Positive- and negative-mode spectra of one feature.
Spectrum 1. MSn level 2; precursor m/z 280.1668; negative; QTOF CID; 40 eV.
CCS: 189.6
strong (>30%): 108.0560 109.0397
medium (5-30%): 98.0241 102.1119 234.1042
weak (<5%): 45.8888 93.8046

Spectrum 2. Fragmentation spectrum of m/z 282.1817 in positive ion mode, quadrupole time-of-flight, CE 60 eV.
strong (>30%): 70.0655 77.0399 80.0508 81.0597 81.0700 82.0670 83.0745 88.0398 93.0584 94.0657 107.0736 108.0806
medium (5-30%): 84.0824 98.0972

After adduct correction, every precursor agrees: 281.1741 from 280.1668 as [M-H]-; 281.1744 from 282.1817 as [M+H]+.
1. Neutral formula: C14H23N3O3
2. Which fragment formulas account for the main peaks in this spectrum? from the [M-H]- precursor, 109.0397 C5H5N2O-; 108.0560 C5H6N3-; 98.0241 C4H4NO2-
3. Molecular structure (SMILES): CCc1noc(C)c1NC(=O)N1CCOC(C)(CC)C1
